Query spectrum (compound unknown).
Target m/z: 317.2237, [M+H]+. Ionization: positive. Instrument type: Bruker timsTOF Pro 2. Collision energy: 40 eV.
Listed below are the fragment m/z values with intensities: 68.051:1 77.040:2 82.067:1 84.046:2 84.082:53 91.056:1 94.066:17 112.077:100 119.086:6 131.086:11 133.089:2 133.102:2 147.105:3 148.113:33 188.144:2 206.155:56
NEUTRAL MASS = 316.2151
PRECURSOR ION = C19H29N2O2+
FRAGMENTS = 206.155 C13H20NO+; 148.113 C10H14N+; 112.077 C6H10NO+; 94.066 C6H8N+; 84.082 C5H10N+
FORMULA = C19H28N2O2
GROUPS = amide, secondary amine, benzene ring, piperidine, morpholine
SMILES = C1CNCCC1C(=O)N1CC(c2cc(C)ccc2C)OCC1C
